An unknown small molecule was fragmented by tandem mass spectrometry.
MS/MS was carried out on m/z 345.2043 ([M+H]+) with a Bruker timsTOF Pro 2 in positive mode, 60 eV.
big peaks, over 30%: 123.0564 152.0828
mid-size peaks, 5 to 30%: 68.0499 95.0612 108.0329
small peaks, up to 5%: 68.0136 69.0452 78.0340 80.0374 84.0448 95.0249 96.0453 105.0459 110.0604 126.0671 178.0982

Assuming [M+H]+, what neutral mass results? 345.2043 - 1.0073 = 344.1970 Da.
Mass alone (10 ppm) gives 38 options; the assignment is C17H24N6O2, error +2.8 ppm, RDBE 9.
Candidate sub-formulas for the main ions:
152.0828 C7H10N3O+, loss of C10H15N3O
123.0564 C6H7N2O+, loss of C11H18N4O
95.0612 C5H7N2+, loss of C12H18N4O2
84.0448 C4H6NO+, loss of C13H19N5O
68.0499 C4H6N+, loss of C13H19N5O2
68.0136 C3H2NO+, loss of C14H23N5O
Substructures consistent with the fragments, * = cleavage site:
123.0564 *C(=O)c1cn[nH]c1CC
95.0612 *c1cn[nH]c1CC
Everything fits CCOc1cc(C)nc(N2CCN(C(=O)c3cn[nH]c3CC)CC2)n1, a C17H24N6O2 molecule.
